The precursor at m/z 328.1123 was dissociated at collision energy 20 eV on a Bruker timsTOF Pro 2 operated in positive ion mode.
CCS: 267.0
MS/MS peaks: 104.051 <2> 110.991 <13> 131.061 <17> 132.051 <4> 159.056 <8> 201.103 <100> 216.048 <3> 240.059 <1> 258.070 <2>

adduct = [M+H]+
neutral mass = 327.1041
precursor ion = C17H18N3O2S+
fragments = 201.103 C12H13N2O+, 131.061 C8H7N2+, 110.991 C5H3OS+
formula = C17H17N3O2S
rdbe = 11
groups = amide, benzene ring, thiophene
smiles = CCCc1nc(C(NC(=O)c2ccsc2)c2ccccc2)no1
name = N-[phenyl(5-propyl-1,2,4-oxadiazol-3-yl)methyl]thiophene-3-carboxamide
